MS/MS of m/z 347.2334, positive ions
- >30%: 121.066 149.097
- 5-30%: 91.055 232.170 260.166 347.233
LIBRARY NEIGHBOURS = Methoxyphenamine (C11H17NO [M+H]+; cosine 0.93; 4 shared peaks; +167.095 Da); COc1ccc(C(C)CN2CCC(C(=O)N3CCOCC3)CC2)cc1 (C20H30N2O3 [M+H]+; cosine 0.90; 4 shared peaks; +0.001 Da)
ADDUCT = [M+H]+
CANDIDATE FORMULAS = C20H30N2O3 (+1.4 ppm), C17H31FN2O4 (-1.9 ppm), C19H35ClO3 (-3.9 ppm), C13H27FN8O2 (+5.8 ppm), C18H29F3N2O (+8.4 ppm); 19 CHNOPSFCl formulas within 10 ppm
FORMULA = C20H30N2O3
DIAGNOSTIC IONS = 91.055 = benzyl/tropylium
SMILES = COc1ccc(C(C)CN2CCCC(C(=O)N3CCOCC3)C2)cc1
INSTRUMENT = Bruker timsTOF Pro 2
COLLISION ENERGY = 40 eV
CCS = 183.3
